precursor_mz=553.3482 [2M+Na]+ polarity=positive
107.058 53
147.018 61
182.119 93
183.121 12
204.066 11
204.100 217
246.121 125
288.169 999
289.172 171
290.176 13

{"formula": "C14H23N3O2", "fragments": "288.169 C14H23N3NaO2+, 246.121 C11H17N3NaO2+, 147.018 C5H4N2NaO2+, 107.058 C4H8N2Na+", "groups": "amide; pyrrolidine", "name": "1-(3,3-dimethylpyrrolidin-1-yl)-3-[3-(propan-2-yl)-1,2,4-oxadiazol-5-yl]propan-1-one", "smiles": "CC(C)c1noc(CCC(=O)N2CCC(C)(C)C2)n1", "instrument": "Bruker timsTOF Pro 2", "collision_energy": "60 eV", "ccs": "237.1"}
